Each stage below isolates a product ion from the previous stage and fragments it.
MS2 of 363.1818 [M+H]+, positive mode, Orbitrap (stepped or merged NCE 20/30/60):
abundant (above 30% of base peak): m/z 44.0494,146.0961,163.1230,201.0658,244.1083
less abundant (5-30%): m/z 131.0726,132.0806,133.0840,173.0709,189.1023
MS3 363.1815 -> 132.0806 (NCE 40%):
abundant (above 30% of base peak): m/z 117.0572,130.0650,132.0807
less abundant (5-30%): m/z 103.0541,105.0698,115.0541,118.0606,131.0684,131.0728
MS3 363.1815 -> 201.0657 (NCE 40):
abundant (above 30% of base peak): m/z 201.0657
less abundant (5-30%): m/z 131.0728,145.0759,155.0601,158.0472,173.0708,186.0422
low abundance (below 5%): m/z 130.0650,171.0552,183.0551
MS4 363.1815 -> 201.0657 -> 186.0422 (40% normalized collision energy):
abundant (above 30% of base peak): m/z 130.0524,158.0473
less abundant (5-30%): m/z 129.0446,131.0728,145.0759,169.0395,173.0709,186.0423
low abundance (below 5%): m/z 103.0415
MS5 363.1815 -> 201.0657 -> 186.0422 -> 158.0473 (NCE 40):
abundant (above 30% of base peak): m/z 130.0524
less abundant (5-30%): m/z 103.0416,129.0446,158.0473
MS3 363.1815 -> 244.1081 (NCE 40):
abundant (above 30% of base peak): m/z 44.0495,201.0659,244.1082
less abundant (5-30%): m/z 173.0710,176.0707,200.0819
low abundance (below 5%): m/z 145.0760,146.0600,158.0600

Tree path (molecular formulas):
C21H23N4O2+ -(C12H13N3O2)-> C9H10N+
C21H23N4O2+ -(C10H14N2)-> C11H9N2O2+ -(CH3)-> C10H6N2O2+ -(CO)-> C9H6N2O+
C21H23N4O2+ -(C8H9N)-> C13H14N3O2+
FORMULA	C21H22N4O2
SMILES	Cn1c(=O)ccc2ccc(NC(=O)NCCN3CCc4ccccc43)cc21
